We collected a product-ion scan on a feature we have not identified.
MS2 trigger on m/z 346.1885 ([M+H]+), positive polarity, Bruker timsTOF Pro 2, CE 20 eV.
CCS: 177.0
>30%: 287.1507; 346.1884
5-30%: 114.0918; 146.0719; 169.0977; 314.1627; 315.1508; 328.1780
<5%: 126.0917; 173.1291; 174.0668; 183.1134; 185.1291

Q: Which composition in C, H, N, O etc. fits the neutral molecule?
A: C17H23N5O3
Q: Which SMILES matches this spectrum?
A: CNC(=O)C1(COC)CCCN1C(=O)Cn1nc(C)c2cccnc21
